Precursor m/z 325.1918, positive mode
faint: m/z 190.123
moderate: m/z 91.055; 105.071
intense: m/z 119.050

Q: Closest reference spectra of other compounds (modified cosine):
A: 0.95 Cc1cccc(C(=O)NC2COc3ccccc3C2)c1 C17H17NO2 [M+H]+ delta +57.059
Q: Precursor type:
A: [M+H]+
Q: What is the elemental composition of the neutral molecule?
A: C20H24N2O2
Q: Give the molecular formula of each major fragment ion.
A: 190.123 C12H16NO+; 119.050 C8H7O+; 105.071 C8H9+; 91.055 C7H7+
Q: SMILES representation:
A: Cc1ccccc1C(=O)NCc1ccccc1CN1CCC(O)C1
Q: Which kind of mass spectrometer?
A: Bruker timsTOF Pro 2
Q: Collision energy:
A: 40 eV
Q: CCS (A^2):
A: 178.1
